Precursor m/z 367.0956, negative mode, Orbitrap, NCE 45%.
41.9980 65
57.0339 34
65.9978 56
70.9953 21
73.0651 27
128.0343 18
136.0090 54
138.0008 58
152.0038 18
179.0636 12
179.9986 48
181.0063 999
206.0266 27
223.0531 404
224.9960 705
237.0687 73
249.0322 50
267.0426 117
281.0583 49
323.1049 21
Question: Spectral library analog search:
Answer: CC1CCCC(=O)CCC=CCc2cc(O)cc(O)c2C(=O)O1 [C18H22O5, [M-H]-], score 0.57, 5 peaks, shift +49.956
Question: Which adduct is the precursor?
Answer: [M-H]-
Question: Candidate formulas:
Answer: C9H14F6N6O3 (-0.8 ppm), C17H18F6S (-1.3 ppm), C16H20N2O6S (-3.6 ppm); 73 CHNOPSFCl formulas within 5 ppm
Question: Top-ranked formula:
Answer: C16H20N2O6S
Question: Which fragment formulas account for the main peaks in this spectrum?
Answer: 224.9960 C8H5N2O4S-, 223.0531 C10H11N2O2S-, 181.0063 C7H5N2O2S-
Question: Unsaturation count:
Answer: 8
Question: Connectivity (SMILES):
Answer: Cc1c(C(=O)O)sc2[nH]c(=O)n(C(C)(C)C(=O)OC(C)(C)C)c(=O)c12
